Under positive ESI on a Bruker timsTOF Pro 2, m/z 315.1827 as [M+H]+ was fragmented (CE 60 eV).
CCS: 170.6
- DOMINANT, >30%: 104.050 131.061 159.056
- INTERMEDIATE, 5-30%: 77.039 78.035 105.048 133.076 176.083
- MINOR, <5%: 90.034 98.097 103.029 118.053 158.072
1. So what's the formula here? C17H22N4O2
2. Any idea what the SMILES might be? CC(=O)N1CCC(CNC(=O)c2ccn3c(C)cnc3c2)CC1
3. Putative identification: N-[(1-acetylpiperidin-4-yl)methyl]-3-methylimidazo[1,2-a]pyridine-7-carboxamide
